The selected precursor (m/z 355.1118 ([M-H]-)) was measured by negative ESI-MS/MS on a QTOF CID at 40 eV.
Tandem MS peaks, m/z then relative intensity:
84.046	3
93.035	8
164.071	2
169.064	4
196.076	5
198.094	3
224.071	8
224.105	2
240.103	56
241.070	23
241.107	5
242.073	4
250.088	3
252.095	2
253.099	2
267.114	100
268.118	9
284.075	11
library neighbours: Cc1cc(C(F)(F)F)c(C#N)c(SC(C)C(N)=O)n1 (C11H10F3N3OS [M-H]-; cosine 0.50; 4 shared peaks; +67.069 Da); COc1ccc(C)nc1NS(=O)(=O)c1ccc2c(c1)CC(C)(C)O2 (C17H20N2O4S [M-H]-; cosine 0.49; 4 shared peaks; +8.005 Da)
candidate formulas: C19H20N2O3S (-1.1 ppm), C12H17FN8O2S (+3.2 ppm), C9H21ClF4N6S (+5.0 ppm), C9H15F3N8O4 (+6.3 ppm); 101 CHNOPSFCl formulas within 10 ppm
formula: C19H20N2O3S
fragments: 284.075 C16H14NO2S-, 267.114 C16H15N2O2-, 240.103 C15H14NO2-, 224.071 C14H10NO2-, 93.035 C6H5O-
smiles: CC(=O)N1CSCC1C(=O)NCc1cccc(Oc2ccccc2)c1
